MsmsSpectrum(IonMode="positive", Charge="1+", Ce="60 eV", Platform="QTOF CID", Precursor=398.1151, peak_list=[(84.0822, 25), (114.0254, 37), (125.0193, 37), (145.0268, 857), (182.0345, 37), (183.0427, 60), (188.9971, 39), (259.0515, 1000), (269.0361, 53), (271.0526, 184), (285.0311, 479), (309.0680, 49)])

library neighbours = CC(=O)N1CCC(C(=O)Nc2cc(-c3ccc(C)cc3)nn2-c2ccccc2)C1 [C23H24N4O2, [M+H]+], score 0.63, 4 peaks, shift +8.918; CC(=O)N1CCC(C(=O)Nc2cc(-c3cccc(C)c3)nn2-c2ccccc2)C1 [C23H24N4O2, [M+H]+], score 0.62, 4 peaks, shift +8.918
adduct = [M+H]+
candidate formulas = C18H18F3N3O2S (+1.6 ppm), C10H23ClF2N5O5P (-3.8 ppm), C14H24ClF4NO3S (-5.9 ppm), C19H17FN5O2P (-6.5 ppm), C12H16F4N7O2P (+9.8 ppm); 170 CHNOPSFCl formulas within 10 ppm
formula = C18H18F3N3O2S
fragments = 285.0311 C12H8F3N2OS+; 269.0361 C12H8F3N2S+; 259.0515 C11H10F3N2S+; 145.0268 C7H4F3+; 125.0193 C7H3F2+
diagnostic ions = 84.0822 = tetrahydropyridinium (piperidine type)
smiles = C1CC(=O)NCC1(C)C(=O)Nc1nc(C)c(Cc2ccc(F)c(F)c2F)s1
